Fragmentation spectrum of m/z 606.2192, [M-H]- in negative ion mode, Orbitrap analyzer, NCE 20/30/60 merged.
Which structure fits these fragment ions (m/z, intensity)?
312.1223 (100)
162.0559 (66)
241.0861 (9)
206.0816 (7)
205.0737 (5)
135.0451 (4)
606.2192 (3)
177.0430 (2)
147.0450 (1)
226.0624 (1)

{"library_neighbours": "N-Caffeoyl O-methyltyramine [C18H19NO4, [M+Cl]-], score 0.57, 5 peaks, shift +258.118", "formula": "C29H37NO13", "groups": "amide; phenol; alcohol; glycoside; benzene ring", "smiles": "CC(=O)N1CCc2ccc(O)c(OC3OC(COC4OCC(O)(CO)C4O)C(O)C(O)C3O)c2C1Cc1ccc(O)cc1"}
